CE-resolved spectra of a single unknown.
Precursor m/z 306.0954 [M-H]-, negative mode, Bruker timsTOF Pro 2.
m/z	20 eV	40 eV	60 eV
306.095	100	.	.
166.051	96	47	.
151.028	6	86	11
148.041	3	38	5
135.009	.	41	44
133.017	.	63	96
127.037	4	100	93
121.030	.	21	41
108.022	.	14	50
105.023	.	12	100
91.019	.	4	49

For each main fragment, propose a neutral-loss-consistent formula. 166.051 C8H8NO3-, 151.028 C7H5NO3-, 135.009 C7H3O3-, 133.017 C7H3NO2-, 127.037 C7H5F2-, 121.030 C7H5O2-, 108.022 C6H4O2-, 91.019 C6H3O-. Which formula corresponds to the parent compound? C16H15F2NO3. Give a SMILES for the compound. COc1ccc(C(=O)NCCc2cccc(F)c2F)c(O)c1.
